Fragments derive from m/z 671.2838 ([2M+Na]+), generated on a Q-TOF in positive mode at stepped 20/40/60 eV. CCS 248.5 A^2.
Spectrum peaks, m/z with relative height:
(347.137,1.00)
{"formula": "C19H20N2O3", "precursor_ion": "C38H40N4NaO6+", "rdbe": "11"}
